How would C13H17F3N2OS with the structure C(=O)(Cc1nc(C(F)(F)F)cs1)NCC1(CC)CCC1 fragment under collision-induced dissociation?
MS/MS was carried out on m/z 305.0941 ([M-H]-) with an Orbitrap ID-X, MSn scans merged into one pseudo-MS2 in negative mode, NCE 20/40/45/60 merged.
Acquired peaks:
305.093;45 165.994;100 145.988;36 125.982;7 118.977;4 105.976;23 98.971;3 81.976;3 74.004;12 70.996;29 70.983;6 57.976;3
